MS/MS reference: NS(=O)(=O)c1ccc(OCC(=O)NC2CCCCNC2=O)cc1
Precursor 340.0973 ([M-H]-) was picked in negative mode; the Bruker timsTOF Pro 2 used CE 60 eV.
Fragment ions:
| m/z | rel. int. | ion |
|---|---|---|
| 77.967 | 657 | NO2S- |
| 92.027 | 73 |  |
| 93.035 | 999 | C6H5O- |
| 107.038 | 105 | C6H5NO- |
| 108.022 | 107 |  |
| 155.988 | 24 |  |
| 172.007 | 147 | C6H6NO3S- |
CCS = 171.4
